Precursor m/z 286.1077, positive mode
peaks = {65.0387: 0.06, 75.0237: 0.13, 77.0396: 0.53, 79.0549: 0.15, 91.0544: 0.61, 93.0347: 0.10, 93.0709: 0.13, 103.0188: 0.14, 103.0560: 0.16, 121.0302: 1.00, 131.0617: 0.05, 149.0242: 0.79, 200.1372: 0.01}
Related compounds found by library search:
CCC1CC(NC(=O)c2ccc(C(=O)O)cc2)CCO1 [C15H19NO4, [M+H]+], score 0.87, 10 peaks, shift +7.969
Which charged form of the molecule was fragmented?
[M+H]+
Formulas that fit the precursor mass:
C16H15NO4 (+1.1 ppm), C9H21ClN3O3P (-1.7 ppm), C13H16FNO5 (-2.9 ppm), C11H15F4NO3 (+5.7 ppm), C10H17F2NO6 (-6.9 ppm); 32 CHNOPSFCl formulas within 10 ppm
Formula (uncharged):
C16H15NO4
Identify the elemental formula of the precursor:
C16H16NO4+
SMILES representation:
C(=O)(O)c1ccc(C(=O)N2CCCC2c2ccco2)cc1
Name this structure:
4-[2-(furan-2-yl)pyrrolidine-1-carbonyl]benzoic acid
MS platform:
Bruker timsTOF Pro 2
Which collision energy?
60 eV
CCS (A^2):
235.0
